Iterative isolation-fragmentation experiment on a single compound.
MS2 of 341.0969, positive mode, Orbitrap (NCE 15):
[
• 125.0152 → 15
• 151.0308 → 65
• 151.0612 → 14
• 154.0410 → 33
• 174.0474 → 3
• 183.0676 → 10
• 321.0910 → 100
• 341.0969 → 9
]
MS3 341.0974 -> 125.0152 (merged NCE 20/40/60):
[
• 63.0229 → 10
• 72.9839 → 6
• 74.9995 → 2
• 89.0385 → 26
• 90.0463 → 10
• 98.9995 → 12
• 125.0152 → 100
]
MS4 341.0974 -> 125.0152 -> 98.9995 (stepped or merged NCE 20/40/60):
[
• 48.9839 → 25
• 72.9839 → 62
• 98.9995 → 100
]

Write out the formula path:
C15H16ClF2N4O+ -(C8H10F2N4O)-> C7H6Cl+ -(C2H2)-> C5H4Cl+
Adduct: [M+H]+. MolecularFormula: C15H15ClF2N4O. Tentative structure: Cn1ncc(NC(=O)N2CC(c3ccc(Cl)cc3)C2)c1C(F)F.
